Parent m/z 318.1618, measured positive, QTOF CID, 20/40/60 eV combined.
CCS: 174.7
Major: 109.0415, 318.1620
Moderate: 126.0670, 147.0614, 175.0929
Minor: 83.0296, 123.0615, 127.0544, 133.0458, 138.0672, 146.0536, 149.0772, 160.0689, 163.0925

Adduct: [M+H]+
Neutral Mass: 317.1540
Precursor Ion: C17H21FN3O2+
Fragments: 175.0929 C12H12F+; 149.0772 C10H10F+; 147.0614 C10H8F+; 146.0536 C10H7F+
Formula: C17H20FN3O2
Rdbe: 9
Groups: amide, benzene ring, pyrazole, aryl fluoride
Smiles: Cc1cc(C(=O)NCC2(c3ccc(F)cc3)CCOCC2)[nH]n1
